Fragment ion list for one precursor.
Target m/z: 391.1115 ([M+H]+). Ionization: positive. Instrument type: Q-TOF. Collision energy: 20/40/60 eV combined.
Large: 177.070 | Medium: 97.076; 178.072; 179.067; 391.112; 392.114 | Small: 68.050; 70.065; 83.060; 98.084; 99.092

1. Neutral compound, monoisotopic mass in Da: 390.1032
2. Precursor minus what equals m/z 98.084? C9H13N2O5S2
3. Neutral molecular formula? C14H22N4O5S2
4. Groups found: amide, tertiary amine, sulfonamide, benzene ring, piperazine
5. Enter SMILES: CS(=O)(=O)N1CCN(CCC(=O)Nc2cccc(S(N)(=O)=O)c2)CC1
